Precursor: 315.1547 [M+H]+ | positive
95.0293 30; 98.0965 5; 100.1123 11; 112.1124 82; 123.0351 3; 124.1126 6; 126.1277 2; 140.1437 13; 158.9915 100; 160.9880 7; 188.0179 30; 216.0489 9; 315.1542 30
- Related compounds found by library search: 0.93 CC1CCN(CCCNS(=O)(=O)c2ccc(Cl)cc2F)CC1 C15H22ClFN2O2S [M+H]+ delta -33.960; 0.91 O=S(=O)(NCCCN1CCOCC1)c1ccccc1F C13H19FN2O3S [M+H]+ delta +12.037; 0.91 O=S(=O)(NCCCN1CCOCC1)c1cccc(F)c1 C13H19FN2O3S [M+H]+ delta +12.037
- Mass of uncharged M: 314.1464
- Which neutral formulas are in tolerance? C8H23FN8S2 (+1.0 ppm), C15H23FN2O2S (+3.2 ppm), C10H21F3N6S (-8.4 ppm), C9H24Cl2N8 (-8.5 ppm); 38 CHNOPSFCl formulas within 10 ppm
- Best-fit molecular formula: C15H23FN2O2S
- Major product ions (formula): 188.0179 C7H7FNO2S+, 158.9915 C6H4FO2S+, 112.1124 C7H14N+
- Structure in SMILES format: CC1CCCN(CCCNS(=O)(=O)c2ccc(F)cc2)C1
- Which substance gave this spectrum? 4-fluoro-N-[3-(3-methylpiperidin-1-yl)propyl]benzene-1-sulfonamide
- MS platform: Bruker timsTOF Pro 2
- Collision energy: 40 eV
- Collision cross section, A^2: 169.4
